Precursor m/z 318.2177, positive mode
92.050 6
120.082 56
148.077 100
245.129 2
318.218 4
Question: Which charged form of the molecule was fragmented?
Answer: [M+H]+
Question: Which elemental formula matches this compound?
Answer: C18H27N3O2
Question: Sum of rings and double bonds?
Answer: 7
Question: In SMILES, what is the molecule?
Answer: CCN(CC)C(=O)C1CCCN1C(=O)CCCc1ccccn1
Question: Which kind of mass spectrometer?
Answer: Bruker timsTOF Pro 2
Question: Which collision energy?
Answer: stepped 20/40/60 eV
Question: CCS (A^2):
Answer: 172.6
